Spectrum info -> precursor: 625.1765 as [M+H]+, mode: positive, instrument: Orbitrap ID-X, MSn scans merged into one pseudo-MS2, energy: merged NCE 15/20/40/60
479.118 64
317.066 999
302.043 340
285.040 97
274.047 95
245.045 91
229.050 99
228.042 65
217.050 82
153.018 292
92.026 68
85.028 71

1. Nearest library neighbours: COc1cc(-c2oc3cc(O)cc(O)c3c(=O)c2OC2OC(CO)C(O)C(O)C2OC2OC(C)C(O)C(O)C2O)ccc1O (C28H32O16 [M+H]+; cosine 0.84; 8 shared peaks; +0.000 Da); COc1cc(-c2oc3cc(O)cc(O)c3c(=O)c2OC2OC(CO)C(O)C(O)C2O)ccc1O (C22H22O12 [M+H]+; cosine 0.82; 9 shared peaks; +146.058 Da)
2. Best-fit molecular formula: C28H32O16
3. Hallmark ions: 153.018 = flavonoid A-ring RDA ion (1,3A+)
4. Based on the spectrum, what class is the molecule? Flavonoid glycosides
5. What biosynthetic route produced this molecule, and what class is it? Shikimates and Phenylpropanoids > Flavonoids > Flavonols
6. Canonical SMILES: COc1cc(-c2oc3cc(O)cc(O)c3c(=O)c2OC2OC(COC3OC(C)C(O)C(O)C3O)C(O)C(O)C2O)ccc1O
7. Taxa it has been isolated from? Calendula officinalis, Ginkgo biloba, Artemisia capillaris, Nitraria retusa, among others
